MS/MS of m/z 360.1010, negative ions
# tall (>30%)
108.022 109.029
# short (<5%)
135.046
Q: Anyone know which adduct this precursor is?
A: [M-H]-
Q: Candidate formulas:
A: C19H20ClNO4 (+0.5 ppm), C23H14F3N (+1.2 ppm), C9H17F6N3O5 (+2.9 ppm), C18H15N7S (-7.4 ppm); 98 CHNOPSFCl formulas within 10 ppm
Q: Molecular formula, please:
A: C19H20ClNO4
Q: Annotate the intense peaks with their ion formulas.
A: 109.029 C6H5O2-
Q: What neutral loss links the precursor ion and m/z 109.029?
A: C13H14ClNO2
Q: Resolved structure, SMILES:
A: c1cc(Cl)c(CN(CC)CC2COc3ccccc3O2)c(C(=O)O)c1
Q: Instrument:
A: Bruker timsTOF Pro 2
Q: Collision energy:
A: 40 eV
Q: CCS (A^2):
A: 265.7
